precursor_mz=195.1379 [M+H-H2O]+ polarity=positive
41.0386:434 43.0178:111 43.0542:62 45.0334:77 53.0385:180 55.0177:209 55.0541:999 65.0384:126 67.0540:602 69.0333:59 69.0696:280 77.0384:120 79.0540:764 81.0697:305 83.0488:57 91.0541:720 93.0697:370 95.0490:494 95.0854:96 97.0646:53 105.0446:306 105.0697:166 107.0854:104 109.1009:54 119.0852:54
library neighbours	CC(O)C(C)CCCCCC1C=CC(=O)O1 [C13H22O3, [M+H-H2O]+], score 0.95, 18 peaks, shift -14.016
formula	C12H20O3
class	Dihydrofurans / Furanones
name	5-(6-Methyl-6-hydroxyheptyl)furan-2(5H)-one
smiles	CC(C)(O)CCCCCC1C=CC(=O)O1
reported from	Streptomyces koyangensis, Streptomyces albidoflavus
instrument	Orbitrap ID-X
collision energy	NCE 60%
